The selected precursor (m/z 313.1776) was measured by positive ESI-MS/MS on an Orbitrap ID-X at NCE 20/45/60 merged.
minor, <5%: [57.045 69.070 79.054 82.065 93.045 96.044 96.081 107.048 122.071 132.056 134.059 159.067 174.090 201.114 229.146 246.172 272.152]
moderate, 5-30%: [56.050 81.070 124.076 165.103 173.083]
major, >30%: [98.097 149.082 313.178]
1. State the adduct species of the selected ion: [M+H]+
2. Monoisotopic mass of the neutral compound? 312.1699
3. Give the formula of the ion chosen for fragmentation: C16H21N6O+
4. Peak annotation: 173.083 C9H9N4+; 149.082 C7H9N4+; 98.097 C6H12N+
5. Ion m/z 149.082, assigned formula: C7H9N4+
6. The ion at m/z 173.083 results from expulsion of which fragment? C7H12N2O
7. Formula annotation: C16H20N6O
8. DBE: 10
9. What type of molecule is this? N-acylpiperidines
10. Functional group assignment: amide, nitrile, piperidine, pyrimidine
11. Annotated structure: c1cc2c(N(C)C3CN(C(=O)CC#N)CCC3C)ncnc2[nH]1
12. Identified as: Tofacitinib
